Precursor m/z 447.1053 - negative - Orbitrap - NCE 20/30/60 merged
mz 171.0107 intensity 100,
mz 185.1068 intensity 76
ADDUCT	[M-H]-
FORMULA	C21H24N2O5S2
SMILES	c12ccccc1c(CCNC1CS(=O)(=O)CC1S(=O)(=O)c1ccc(OC)cc1)c[nH]2
